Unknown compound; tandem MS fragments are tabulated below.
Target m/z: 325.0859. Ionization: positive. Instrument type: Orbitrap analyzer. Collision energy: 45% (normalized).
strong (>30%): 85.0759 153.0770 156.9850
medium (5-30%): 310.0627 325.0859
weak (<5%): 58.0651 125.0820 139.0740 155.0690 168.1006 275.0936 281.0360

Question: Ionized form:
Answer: [M+H]+
Question: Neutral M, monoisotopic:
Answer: 324.0789
Question: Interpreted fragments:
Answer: 310.0627 C13H12ClFN4O2+; 156.9850 C7H3ClFO+; 153.0770 C6H9N4O+
Question: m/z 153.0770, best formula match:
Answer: C6H9N4O+
Question: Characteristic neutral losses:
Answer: CH3 (a methyl radical) to 310.0627
Question: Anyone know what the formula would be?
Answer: C14H14ClFN4O2
Question: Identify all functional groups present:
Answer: amide, methoxy, benzene ring, pyrimidine, aryl fluoride, aryl chloride
Question: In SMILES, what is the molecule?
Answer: COc1ncc(NC(=O)c2ccc(F)cc2Cl)c(N(C)C)n1
